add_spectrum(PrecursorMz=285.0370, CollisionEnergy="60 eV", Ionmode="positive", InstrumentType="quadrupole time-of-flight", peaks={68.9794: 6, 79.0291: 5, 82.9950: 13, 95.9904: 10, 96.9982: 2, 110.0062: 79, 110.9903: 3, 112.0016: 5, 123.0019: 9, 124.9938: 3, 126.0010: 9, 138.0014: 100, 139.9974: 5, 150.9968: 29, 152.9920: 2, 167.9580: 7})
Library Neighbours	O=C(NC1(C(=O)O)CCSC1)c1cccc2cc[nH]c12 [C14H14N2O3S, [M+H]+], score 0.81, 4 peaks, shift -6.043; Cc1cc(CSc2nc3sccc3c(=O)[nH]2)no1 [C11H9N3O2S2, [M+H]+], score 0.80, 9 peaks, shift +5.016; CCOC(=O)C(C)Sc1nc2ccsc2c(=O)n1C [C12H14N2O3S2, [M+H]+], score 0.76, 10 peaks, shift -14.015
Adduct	[M+H]+
Neutral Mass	284.0289
Formula	C11H12N2O3S2
Groups	ester; methoxy; thioether; thiophene; pyrimidine
Smiles	CCn1c(SCC(=O)OC)nc2ccsc2c1=O
